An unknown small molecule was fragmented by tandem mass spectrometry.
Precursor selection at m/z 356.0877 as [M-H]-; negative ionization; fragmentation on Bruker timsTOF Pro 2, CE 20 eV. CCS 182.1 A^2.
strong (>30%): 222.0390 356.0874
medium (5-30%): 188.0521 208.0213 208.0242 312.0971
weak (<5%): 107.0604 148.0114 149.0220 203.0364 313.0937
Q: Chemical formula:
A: C18H16FN3O2S
Q: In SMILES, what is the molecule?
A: Cc1cccnc1NC(=O)Cn1c(-c2ccc(F)cc2)c(C)sc1=O
